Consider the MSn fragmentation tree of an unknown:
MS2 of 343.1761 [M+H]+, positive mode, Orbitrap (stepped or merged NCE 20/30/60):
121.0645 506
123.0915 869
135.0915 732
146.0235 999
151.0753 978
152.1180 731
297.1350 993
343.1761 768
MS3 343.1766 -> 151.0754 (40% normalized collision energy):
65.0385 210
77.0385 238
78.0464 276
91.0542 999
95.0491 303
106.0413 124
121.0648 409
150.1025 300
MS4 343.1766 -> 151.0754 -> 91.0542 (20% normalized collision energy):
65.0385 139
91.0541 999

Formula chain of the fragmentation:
C18H23N4O3+ -(C9H12N4O)-> C9H11O2+ -(C2H4O2)-> C7H7+
{"formula": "C18H22N4O3", "smiles": "CCOC(=O)c1ccc(NC(=O)N2CCC(c3cnn(C)c3)C2)cc1"}
